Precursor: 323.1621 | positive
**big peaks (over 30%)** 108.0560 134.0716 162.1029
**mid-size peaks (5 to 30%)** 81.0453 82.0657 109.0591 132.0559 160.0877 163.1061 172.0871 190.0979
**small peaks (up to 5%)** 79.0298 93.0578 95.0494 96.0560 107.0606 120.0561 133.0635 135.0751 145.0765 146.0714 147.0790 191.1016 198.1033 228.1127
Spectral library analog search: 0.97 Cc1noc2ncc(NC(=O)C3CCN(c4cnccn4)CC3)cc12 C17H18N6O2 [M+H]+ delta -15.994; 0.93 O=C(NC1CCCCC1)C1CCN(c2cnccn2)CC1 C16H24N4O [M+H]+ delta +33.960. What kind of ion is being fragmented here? [M+H]+. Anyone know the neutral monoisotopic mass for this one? 322.1542. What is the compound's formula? C17H18N6O. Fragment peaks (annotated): 190.0979 C10H12N3O+, 172.0871 C10H10N3+, 162.1029 C9H12N3+, 160.0877 C9H10N3+, 134.0716 C7H8N3+, 108.0560 C5H6N3+, 82.0657 C5H8N+, 81.0453 C4H5N2+. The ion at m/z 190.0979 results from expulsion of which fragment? C7H7N3. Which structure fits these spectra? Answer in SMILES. O=C(Nc1ccc2[nH]ncc2c1)C1CCN(c2cnccn2)CC1. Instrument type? Bruker timsTOF Pro 2. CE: 40 eV. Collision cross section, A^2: 181.6.
